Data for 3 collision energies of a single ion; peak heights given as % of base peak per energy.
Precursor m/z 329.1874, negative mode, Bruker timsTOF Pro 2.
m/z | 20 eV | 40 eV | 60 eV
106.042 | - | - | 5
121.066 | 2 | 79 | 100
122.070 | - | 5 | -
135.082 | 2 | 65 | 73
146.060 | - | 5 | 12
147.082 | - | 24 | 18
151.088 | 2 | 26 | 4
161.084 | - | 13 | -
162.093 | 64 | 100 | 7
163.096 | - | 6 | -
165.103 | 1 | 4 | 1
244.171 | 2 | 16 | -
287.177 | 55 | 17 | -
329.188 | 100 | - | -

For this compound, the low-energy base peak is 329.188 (C19H25N2O3-) and the high-energy base peak is 121.066 (C8H9O-).
ADDUCT	[M-H]-
FRAGMENTS	287.177 C17H23N2O2-, 244.171 C16H22NO-, 162.093 C10H12NO-, 161.084 C10H11NO-, 151.088 C8H11N2O-, 147.082 C10H11O-, 146.060 C9H8NO-, 135.082 C9H11O-
FORMULA	C19H26N2O3
SMILES	c12ccc(C)c(C)c1OCC2NC(=O)C1(NC(C)=O)CCCCC1
